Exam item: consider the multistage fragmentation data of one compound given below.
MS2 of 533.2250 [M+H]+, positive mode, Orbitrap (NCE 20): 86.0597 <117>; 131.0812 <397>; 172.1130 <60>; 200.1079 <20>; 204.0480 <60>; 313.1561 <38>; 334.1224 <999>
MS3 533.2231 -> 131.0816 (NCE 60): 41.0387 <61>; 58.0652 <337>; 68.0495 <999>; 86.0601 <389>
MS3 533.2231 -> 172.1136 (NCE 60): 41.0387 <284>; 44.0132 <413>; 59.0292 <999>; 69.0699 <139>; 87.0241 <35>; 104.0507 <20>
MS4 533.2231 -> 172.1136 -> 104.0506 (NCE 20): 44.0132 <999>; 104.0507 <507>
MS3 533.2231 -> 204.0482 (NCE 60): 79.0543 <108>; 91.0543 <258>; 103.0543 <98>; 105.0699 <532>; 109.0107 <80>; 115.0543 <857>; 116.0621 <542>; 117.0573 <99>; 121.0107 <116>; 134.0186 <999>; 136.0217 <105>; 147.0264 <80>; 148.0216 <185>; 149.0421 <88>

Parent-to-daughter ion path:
C26H34FN4O5S+ -(C21H23FN2O3S)-> C5H11N2O2+
C26H34FN4O5S+ -(C17H19N3O4S)-> C9H15FNO+ -(C5H8)-> C4H7FNO+
C26H34FN4O5S+ -(C15H24FN3O4)-> C11H10NOS+
What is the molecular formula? C26H33FN4O5S. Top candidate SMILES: c1(C)ncsc1-c1ccc(CNC(=O)C2CC(O)CN2C(=O)C(NC(=O)C2(F)CC2)C(C)(C)C)c(O)c1.
